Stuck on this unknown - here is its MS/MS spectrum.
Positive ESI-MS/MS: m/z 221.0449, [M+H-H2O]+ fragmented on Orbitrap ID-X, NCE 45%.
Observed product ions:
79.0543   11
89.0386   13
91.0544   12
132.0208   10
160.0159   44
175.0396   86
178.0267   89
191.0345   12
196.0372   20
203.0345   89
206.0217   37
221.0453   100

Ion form [M+H-H2O]+; neutral M computed as 221.0449 + 17.0033 = 238.0482.
9 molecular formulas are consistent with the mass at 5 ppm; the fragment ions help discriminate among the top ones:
C7H6F4N4O +1.7 ppm, 17%
C12H14OS2 -1.8 ppm, 8%
C11H10O6 +1.9 ppm, 100%
C9H12F2O3S +2.8 ppm, 98%
C8H11FO7 -2.9 ppm, 5%
Tied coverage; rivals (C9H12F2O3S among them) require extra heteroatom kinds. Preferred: C11H10O6, +1.9 ppm, RDBE 7.
Fragment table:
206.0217 C10H6O5+, loss of a methyl radical (CH3)
203.0345 C11H7O4+, loss of water (H2O)
178.0267 C9H6O4+, loss of C2H3O
175.0396 C10H7O3+, loss of formic acid (or H2O + CO) (CH2O2)
160.0159 C9H4O3+, loss of C2H5O2
Proposed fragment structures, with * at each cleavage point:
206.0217 *c1cc2c(c(O)c1C(=O)O)C(=O)OCC2
203.0345 *C(=O)c1c(OC)cc2c(c1*)C(=O)OCC2
178.0267 *Oc1cc2c(c(O)c1*)C(=O)OCC2
175.0396 *c1c(OC)cc2c(c1*)C(=O)OCC2
Classification: Benzene and substituted derivatives / Benzoic acids and derivatives
With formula C11H10O6, the structure that explains the spectrum is COc1cc2c(c(O)c1C(=O)O)C(=O)OCC2.
